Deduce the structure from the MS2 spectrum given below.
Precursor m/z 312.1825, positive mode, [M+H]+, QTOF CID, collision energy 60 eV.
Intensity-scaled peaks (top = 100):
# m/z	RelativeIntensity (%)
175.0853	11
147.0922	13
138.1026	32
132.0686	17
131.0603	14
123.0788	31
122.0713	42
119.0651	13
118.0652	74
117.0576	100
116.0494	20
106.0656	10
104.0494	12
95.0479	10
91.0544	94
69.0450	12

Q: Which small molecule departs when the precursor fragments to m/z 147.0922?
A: C8H11N3O
Q: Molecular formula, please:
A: C17H21N5O
Q: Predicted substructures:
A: lactam, aniline nitrogen, pyridine, pyrimidine
Q: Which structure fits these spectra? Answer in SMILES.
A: c1(C(C)C)nccc(NC2CC(=O)N(C)C2c2cccnc2)n1
